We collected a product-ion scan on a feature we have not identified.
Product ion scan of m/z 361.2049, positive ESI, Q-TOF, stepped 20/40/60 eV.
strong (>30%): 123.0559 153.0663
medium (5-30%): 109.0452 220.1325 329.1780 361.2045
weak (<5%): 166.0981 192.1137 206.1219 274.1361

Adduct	[M+H]+
Neutral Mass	360.1962
Precursor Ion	C19H26FN4O2+
Fragments	329.1780 C18H22FN4O+, 153.0663 C7H9N2O2+, 109.0452 C7H6F+
Neutral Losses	CH4O (methanol) to 329.1780
Diagnostic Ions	109.0452 = fluorobenzyl
Formula	C19H25FN4O2
Rdbe	9
Groups	amide, methoxy, tertiary amine, benzene ring, pyrazole, aryl fluoride
Smiles	COCc1nn(C)cc1C(=O)N1CCCN(Cc2ccc(F)cc2)CC1
